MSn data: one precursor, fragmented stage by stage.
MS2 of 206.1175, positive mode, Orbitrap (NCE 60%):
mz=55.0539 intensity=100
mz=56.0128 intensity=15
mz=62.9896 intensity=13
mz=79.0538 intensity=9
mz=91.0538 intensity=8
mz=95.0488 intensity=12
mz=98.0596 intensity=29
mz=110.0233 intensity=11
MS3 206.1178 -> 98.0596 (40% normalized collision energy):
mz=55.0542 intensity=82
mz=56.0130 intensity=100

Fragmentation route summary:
C12H16NO2+ -(C7H8O)-> C5H8NO+
Question: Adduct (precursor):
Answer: [M+H-H2O]+
Question: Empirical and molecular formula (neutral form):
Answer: C12H17NO3
Question: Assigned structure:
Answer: O=C(O)C1CC=CCC1C(=O)N1CCCC1
